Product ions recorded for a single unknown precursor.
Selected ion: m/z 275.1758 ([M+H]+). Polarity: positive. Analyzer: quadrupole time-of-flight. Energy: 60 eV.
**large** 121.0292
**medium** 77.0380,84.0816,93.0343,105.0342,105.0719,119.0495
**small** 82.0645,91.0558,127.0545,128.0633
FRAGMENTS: 121.0292 C7H5O2+; 119.0495 C8H7O+; 105.0719 C8H9+; 105.0342 C7H5O+; 93.0343 C6H5O+; 84.0816 C5H10N+; 82.0645 C5H8N+; 77.0380 C6H5+
DIAGNOSTIC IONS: 105.0342 = benzoyl, 77.0380 = phenyl
FORMULA: C16H22N2O2
GROUPS: amide, primary amine, benzene ring, pyrrolidine
SMILES: NCC1CCN(C(=O)c2ccccc2OCC2CC2)C1
